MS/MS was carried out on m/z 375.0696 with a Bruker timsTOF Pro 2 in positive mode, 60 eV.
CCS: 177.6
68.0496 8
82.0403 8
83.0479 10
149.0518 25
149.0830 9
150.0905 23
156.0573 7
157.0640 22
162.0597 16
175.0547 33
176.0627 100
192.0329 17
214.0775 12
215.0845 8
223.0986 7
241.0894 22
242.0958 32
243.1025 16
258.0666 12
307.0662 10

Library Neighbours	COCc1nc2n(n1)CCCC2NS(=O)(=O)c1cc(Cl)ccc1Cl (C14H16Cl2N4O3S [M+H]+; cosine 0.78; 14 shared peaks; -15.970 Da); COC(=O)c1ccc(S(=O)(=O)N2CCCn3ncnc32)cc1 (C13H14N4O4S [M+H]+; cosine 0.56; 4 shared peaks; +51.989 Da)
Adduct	[M+H]+
Candidate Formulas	C14H16ClFN4O3S (+2.0 ppm), C10H14F4N6OS2 (+4.4 ppm), C12H15ClF4N4OS (+8.6 ppm); 187 CHNOPSFCl formulas within 10 ppm
Formula	C14H16ClFN4O3S
Smiles	COCc1nc2n(n1)CCCC2NS(=O)(=O)c1c(F)cccc1Cl
Name	2-chloro-6-fluoro-N-[2-(methoxymethyl)-5H,6H,7H,8H-[1,2,4]triazolo[1,5-a]pyridin-8-yl]benzene-1-sulfonamide
